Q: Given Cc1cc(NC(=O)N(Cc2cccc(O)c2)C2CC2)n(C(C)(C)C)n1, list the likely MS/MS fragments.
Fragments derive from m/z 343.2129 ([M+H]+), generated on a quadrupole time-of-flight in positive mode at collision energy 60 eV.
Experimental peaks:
77.0389  313
79.0545  114
107.0496  1000
124.0510  106
CCS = 187.1
